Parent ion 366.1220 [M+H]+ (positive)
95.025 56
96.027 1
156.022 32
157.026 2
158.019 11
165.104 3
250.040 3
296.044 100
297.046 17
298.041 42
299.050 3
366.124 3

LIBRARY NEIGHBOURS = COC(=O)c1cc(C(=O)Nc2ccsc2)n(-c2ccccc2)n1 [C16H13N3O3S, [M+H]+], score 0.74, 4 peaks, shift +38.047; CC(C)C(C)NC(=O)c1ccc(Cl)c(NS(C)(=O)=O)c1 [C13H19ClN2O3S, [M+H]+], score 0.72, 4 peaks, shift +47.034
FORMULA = C17H20ClN3O4
FRAGMENTS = 296.044 C12H11ClN3O4+; 156.022 C7H7ClNO+; 95.025 C4H3N2O+
GROUPS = carboxylic acid, amide, benzene ring, pyrazole, aryl chloride
SMILES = CCC(CC)n1nccc1C(=O)Nc1ccc(OCC(=O)O)c(Cl)c1
NAME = 2-{2-chloro-4-[1-(pentan-3-yl)-1H-pyrazole-5-amido]phenoxy}acetic acid
INSTRUMENT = Bruker timsTOF Pro 2
COLLISION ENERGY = 20 eV
CCS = 194.6
